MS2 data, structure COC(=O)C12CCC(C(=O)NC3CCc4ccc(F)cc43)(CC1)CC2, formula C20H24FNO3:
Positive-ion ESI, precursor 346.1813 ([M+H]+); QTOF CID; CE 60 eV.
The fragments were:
77.039=6
79.055=33
91.055=18
93.070=9
105.071=7
107.086=63
109.045=33
115.055=66
125.060=2
133.045=32
135.061=100
212.129=15
Ion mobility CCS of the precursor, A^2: 187.7
